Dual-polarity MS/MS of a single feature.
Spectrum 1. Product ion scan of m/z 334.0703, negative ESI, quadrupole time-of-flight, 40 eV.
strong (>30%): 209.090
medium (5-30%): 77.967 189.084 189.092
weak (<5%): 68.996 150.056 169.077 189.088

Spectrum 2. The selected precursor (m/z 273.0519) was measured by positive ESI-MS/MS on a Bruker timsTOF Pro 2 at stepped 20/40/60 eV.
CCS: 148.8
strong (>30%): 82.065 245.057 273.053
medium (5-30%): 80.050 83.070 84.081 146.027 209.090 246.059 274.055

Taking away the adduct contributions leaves 289.0721 from 334.0703 as [M+HCOO]-, 289.0712 from 273.0519 as [M+H-NH3]+.
1. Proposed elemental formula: C8H14F3N3O3S
2. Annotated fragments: from the [M+H-NH3]+ precursor, 245.057 C7H12F3N2O2S+, 209.090 C8H12F3N2O+, 146.027 C5H8NO2S+, 84.081 C5H10N+, 82.065 C5H8N+
3. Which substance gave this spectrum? 1-sulfamoyl-N-(2,2,2-trifluoroethyl)piperidine-4-carboxamide
4. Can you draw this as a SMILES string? NS(=O)(=O)N1CCC(C(=O)NCC(F)(F)F)CC1
